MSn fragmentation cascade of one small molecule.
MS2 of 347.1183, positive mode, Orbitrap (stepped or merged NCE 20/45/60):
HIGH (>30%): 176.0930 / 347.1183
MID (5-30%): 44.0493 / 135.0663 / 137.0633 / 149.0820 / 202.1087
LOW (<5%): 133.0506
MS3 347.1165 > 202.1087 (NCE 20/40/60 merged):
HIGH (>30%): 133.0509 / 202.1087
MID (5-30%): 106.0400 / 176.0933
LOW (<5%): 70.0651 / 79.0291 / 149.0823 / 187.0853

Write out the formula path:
C16H17ClFN6+ -(C6H5ClFN)-> C10H12N5+
Precursor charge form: [M+H]+
Empirical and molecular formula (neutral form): C16H16ClFN6
Compound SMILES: c1nc2c(N3CCN(c4ccc(F)c(Cl)c4)CC3)ncnc2n1C
